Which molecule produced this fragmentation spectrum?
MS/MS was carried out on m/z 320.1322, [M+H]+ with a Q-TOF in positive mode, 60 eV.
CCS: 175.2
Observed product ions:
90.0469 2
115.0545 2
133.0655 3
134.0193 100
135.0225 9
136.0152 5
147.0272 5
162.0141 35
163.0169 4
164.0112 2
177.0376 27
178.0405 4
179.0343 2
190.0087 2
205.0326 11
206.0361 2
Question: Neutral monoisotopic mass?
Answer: 319.1242
Question: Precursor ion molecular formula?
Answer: C17H22NO3S+
Question: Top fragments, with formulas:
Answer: 205.0326 C11H9O2S+, 177.0376 C10H9OS+, 162.0141 C9H6OS+, 147.0272 C9H7S+, 134.0193 C8H6S+
Question: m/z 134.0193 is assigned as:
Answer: C8H6S+
Question: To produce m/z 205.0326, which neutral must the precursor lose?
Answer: C6H13NO
Question: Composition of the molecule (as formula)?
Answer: C17H21NO3S
Question: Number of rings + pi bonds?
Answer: 8
Question: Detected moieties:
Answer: amide; methoxy; benzene ring; pyrrolidine; thiophene
Question: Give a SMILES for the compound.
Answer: COCC1CCN(C(=O)c2sc3ccc(OC)cc3c2C)C1
Question: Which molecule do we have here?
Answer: 1-(5-methoxy-3-methyl-1-benzothiophene-2-carbonyl)-3-(methoxymethyl)pyrrolidine
